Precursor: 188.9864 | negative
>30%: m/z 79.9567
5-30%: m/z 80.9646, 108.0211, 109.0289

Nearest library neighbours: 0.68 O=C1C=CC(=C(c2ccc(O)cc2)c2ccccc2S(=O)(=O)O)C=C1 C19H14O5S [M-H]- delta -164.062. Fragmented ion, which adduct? [M-H]-. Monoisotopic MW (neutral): 189.9936. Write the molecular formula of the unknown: C6H6O5S. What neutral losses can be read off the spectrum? O3S (sulfur trioxide) to 109.0289. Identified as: 2,5-Dihydroxybenzenesulfonic Acid. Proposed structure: O=S(=O)(O)c1cc(O)ccc1O. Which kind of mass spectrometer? Orbitrap ID-X. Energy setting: NCE 60.
